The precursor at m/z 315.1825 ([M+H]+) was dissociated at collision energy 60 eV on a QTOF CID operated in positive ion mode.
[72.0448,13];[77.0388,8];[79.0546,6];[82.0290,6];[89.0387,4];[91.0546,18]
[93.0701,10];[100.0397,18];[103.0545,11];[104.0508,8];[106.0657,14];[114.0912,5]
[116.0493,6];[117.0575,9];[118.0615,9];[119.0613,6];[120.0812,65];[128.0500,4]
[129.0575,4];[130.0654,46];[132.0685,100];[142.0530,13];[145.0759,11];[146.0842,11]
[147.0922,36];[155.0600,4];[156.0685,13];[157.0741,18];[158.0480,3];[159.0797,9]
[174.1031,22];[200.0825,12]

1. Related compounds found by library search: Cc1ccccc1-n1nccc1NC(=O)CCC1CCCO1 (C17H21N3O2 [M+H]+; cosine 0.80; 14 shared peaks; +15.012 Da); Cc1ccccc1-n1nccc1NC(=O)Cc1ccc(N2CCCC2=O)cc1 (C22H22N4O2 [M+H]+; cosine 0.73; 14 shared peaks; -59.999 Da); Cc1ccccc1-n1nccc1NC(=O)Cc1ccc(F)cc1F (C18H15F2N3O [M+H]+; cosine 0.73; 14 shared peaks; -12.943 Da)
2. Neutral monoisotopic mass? 314.1743
3. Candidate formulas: C16H27ClN2O2 (-2.8 ppm), C17H22N4O2 (+3.0 ppm), C13H28ClFN2O3 (-6.4 ppm); 28 CHNOPSFCl formulas within 10 ppm
4. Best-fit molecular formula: C17H22N4O2
5. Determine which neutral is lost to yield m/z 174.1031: C7H11NO2
6. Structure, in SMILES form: CCCNC(=O)CCC(=O)Nc1ccnn1-c1ccccc1C
